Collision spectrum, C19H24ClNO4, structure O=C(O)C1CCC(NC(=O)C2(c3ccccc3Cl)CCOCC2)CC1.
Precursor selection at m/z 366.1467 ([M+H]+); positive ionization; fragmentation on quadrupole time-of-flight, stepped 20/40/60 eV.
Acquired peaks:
over 30%: 366.148 [C19H25ClNO4+] / 195.058 [C11H12ClO+] / 125.016 [C7H6Cl+]. 5 to 30%: 177.047 [C11H10Cl+] / 165.047 [C10H10Cl+] / 151.032 [C9H8Cl+] / 142.078 [C11H10+] / 141.070 [C11H9+] / 139.032 [C8H8Cl+] / 130.078 [C10H10+] / 129.070 [C10H9+] / 126.092 [C7H12NO+] / 116.062 [C9H8+] / 115.055 [C9H7+] / 103.055 [C8H7+]. up to 5%: 138.996.
CCS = 177.8
